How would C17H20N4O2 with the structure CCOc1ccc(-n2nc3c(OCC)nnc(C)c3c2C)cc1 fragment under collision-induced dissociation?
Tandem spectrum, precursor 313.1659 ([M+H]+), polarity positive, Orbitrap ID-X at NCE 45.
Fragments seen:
313.166  9 / 285.134  100 / 257.103  35 / 256.095  12
